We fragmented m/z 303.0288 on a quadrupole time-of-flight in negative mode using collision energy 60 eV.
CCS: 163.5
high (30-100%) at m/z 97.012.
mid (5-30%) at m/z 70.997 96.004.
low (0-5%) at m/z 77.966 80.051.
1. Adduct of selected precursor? [M-H]-
2. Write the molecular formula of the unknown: C11H13FN2O3S2
3. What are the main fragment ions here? 97.012 C5H5S-, 96.004 C5H4S-
4. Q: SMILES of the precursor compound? Cc1ccsc1S(=O)(=O)Nc1cc(C(C)(C)F)on1
